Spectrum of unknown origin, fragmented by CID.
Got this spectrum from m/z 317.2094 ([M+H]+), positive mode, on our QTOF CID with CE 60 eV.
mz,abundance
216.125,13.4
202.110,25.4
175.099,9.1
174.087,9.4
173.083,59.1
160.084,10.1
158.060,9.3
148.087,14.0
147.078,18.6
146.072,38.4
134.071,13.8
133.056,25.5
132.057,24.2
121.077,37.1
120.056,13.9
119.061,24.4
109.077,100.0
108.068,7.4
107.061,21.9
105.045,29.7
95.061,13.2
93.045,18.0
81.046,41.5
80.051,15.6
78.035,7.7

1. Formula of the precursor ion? C16H25N6O+
2. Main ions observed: 173.083 C9H9N4+, 109.077 C6H9N2+, 81.046 C4H5N2+
3. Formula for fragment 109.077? C6H9N2+
4. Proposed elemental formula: C16H24N6O
5. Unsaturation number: 8
6. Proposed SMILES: CCN(CC)C(=O)CN(C)c1cncc(-n2nc(C)cc2C)n1
7. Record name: 2-{[6-(3,5-dimethyl-1H-pyrazol-1-yl)pyrazin-2-yl](methyl)amino}-N,N-diethylacetamide
